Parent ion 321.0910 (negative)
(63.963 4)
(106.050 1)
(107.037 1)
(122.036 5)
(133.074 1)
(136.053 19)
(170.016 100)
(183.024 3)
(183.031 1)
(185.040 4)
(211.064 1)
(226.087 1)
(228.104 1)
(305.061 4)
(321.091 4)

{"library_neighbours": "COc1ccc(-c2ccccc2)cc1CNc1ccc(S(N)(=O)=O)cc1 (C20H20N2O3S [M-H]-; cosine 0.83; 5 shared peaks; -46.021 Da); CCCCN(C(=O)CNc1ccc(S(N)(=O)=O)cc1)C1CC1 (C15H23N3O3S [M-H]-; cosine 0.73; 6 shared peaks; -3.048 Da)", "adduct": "[M-H]-", "candidate_formulas": "C15H18N2O4S (-1.4 ppm), C18H17F3S (-6.3 ppm), C12H16F6O3 (-6.5 ppm); 71 CHNOPSFCl formulas within 10 ppm", "formula": "C15H18N2O4S", "fragments": "170.016 C6H6N2O2S-, 136.053 C8H8O2-, 122.036 C7H6O2-", "smiles": "c1(OC)cc(CNc2ccc(S(N)(=O)=O)cc2)cc(OC)c1", "name": "4-{[(3,5-dimethoxyphenyl)methyl]amino}benzene-1-sulfonamide", "instrument": "Bruker timsTOF Pro 2", "collision_energy": "40 eV", "ccs": "178.7"}
